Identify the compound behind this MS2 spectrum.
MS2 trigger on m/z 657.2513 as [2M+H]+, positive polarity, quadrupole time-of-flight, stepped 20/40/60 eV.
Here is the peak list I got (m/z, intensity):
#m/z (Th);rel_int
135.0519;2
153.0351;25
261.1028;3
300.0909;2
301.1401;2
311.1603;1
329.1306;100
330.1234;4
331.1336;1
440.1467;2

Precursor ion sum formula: C36H35F2N4O6+. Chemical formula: C18H17FN2O3. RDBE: 11. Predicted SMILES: c1cc(NC(=O)c2ccc(OC)cc2F)ccc1NC(=O)C1CC1.
